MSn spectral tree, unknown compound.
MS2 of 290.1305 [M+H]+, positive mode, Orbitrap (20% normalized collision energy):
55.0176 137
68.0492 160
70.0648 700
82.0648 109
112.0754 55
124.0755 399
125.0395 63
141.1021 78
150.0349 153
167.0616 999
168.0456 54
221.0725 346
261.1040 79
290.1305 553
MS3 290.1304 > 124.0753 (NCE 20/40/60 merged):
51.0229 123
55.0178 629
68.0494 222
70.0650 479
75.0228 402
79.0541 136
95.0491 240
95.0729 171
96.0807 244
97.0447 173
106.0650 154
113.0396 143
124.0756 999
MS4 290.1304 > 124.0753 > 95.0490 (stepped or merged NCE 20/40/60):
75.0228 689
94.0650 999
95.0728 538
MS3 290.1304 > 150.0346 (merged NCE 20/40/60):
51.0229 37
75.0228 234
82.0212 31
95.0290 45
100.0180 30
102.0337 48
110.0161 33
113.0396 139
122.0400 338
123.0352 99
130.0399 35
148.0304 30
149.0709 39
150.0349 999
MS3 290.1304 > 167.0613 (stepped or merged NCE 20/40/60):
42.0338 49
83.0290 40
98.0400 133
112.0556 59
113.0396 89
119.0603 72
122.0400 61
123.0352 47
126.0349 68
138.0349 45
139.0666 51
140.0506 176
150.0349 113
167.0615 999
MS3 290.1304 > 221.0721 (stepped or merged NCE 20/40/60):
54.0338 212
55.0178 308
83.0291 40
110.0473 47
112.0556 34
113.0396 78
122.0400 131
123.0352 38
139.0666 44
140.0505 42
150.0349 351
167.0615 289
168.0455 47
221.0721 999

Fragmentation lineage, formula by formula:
C15H17FN3O2+ -(C7H9NO)-> C8H8FN2O+
C15H17FN3O2+ -(C4H7N)-> C11H10FN2O2+
{"formula": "C15H16FN3O2", "smiles": "Fc1ccc(OCc2noc(C3CC34CCNC4)n2)cc1"}
